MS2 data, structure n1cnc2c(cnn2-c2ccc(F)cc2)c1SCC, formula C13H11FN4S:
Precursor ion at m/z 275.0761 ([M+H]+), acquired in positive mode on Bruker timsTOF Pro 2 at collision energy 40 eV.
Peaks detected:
95.029 [12] = C6H4F+
107.030 [5]
121.032 [5]
134.040 [22]
137.051 [4]
149.051 [4]
153.004 [4]
159.036 [22]
161.051 [11]
166.013 [11]
186.047 [65]
188.060 [4]
193.024 [15]
203.008 [100]
205.023 [5]
213.058 [27] = C11H6FN4+
220.035 [35]
245.030 [7] = C11H6FN4S+
247.046 [59] = C11H8FN4S+
Collision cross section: 159.6
